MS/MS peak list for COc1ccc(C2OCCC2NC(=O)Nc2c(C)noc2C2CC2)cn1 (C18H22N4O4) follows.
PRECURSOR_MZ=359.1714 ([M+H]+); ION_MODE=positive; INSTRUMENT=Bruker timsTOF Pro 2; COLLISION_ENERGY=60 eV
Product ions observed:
94.0656 21 C6H8N+
108.0447 37 C6H6NO+
112.0402 24 C5H6NO2+
122.0603 39 C7H8NO+
123.0320 43
124.0762 28 C7H10NO+
138.0554 100 C7H8NO2+
140.0710 29 C7H10NO2+
149.0719 21 C8H9N2O+
177.0664 39 C9H9N2O2+
178.0801 40
221.0926 88 C11H13N2O3+
CCS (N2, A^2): 190.6
